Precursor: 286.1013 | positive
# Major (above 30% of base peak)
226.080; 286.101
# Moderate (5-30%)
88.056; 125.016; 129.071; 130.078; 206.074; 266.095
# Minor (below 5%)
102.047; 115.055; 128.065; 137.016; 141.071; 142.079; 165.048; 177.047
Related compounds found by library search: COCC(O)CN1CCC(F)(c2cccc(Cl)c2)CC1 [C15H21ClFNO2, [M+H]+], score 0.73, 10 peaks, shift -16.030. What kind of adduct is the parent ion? [M+H]+. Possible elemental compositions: C14H17ClFNO2 (+2.9 ppm), C9H17F2N3O3S (-6.5 ppm), C10H21FNO3PS (-8.3 ppm), C17H13F2NO (-8.8 ppm); 31 CHNOPSFCl formulas within 10 ppm. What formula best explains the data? C14H17ClFNO2. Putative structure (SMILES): O=C(O)CCN1CCC(F)(c2cccc(Cl)c2)CC1. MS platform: Bruker timsTOF Pro 2. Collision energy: 20/40/60 eV combined. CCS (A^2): 166.2.
